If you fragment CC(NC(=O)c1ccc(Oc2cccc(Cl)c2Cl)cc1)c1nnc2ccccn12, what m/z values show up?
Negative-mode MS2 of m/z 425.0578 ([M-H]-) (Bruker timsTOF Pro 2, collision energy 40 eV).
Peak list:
91.029 8
118.041 100
160.955 2
172.039 11
187.062 10
306.011 12
